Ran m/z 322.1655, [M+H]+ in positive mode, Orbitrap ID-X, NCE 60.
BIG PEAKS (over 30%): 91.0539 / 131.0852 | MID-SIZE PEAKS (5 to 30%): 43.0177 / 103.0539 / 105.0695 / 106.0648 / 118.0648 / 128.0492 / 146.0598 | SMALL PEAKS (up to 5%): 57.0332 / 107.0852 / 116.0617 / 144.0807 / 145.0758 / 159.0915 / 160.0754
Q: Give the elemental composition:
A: C18H19N5O
Q: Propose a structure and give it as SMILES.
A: Cc1ccc(NC(=O)c2nnn(Cc3ccccc3)c2N)cc1C
Q: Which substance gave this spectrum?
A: 5-amino-1-benzyl-N-(3,4-dimethylphenyl)-1H-1,2,3-triazole-4-carboxamide
